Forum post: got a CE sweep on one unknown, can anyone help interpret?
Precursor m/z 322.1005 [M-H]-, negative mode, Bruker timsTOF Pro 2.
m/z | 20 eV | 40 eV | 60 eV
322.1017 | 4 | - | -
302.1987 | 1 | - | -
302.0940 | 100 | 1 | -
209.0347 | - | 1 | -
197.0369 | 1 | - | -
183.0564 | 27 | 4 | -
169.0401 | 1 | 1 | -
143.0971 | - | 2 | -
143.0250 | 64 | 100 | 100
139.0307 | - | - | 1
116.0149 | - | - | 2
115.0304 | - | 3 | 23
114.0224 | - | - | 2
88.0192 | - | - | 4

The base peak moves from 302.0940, C18H12N3O2-, at the lowest energy to 143.0250, C8H3N2O-, at the highest.
Fragments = 302.0940 C18H12N3O2-, 183.0564 C11H7N2O-, 143.0250 C8H3N2O-, 115.0304 C7H3N2-
Formula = C18H14FN3O2
Smiles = Fc1ccc(C#N)cc1NC(=O)C1CC(=O)N(c2ccccc2)C1
